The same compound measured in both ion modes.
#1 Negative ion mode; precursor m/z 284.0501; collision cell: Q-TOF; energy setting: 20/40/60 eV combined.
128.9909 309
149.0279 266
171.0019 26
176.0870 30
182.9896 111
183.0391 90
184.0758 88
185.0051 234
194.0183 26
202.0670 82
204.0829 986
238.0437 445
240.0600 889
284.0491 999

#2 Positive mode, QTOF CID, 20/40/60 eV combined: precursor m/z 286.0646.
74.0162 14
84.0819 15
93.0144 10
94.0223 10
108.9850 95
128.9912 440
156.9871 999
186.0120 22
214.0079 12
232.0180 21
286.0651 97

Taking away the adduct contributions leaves 285.0574 from 284.0501 as [M-H]-; 285.0573 from 286.0646 as [M+H]+.
FORMULA	C13H13ClFNO3
FRAGMENTS	from the [M+H]+ precursor, 156.9871 C7H3ClFO+; 128.9912 C6H3ClF+
NAME	2-[1-(3-chloro-4-fluorophenyl)-N-(cyclopropylmethyl)formamido]acetic acid
SMILES	C(C(=O)O)N(CC1CC1)C(=O)c1ccc(F)c(Cl)c1
